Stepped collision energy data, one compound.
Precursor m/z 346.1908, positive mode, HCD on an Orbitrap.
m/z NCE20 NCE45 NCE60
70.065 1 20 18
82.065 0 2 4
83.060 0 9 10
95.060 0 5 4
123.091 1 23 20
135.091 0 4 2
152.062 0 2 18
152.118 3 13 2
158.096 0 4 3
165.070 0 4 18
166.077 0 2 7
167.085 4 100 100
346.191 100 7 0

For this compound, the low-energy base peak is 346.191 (C22H24N3O+) and the high-energy base peak is 167.085 (C13H11+).
What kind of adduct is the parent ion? [M+H]+. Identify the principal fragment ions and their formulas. 167.085 C13H11+; 165.070 C13H9+; 152.118 C8H14N3+; 123.091 C7H11N2+; 83.060 C4H7N2+; 70.065 C4H8N+. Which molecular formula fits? C22H23N3O. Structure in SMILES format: Cc1nccn1CC1CN(C(=O)C(c2ccccc2)c2ccccc2)C1.
